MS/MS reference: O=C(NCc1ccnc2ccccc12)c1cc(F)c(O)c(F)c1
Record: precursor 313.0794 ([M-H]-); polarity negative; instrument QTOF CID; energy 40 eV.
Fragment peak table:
WEAK (<5%):
109.0095 [C6H2FO-],171.0139 [C7H3F2NO2-],313.0811 [C17H11F2N2O2-]
MEDIUM (5-30%):
128.0081 [C6H2F2O-]
STRONG (>30%):
129.0159 [C6H3F2O-]
